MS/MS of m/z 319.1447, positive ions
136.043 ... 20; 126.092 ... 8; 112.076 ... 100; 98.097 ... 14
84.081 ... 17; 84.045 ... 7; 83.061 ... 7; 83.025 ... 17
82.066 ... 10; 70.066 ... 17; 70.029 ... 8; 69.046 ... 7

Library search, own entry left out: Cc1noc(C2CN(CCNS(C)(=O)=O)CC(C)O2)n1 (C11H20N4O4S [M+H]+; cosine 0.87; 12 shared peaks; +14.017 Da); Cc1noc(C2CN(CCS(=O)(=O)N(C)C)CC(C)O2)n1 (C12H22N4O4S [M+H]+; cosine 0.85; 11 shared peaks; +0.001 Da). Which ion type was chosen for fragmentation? [M+H]+. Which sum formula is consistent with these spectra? C12H22N4O4S. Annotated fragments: 136.043 C4H10NO2S+; 112.076 C6H10NO+; 70.066 C4H8N+. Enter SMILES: n1oc(C2CN(CCNS(=O)(=O)CC)CC(C)O2)nc1C. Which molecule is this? N-{2-[(2R,6R)-2-methyl-6-(3-methyl-1,2,4-oxadiazol-5-yl)morpholin-4-yl]ethyl}ethane-1-sulfonamide. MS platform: Bruker timsTOF Pro 2. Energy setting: 60 eV.
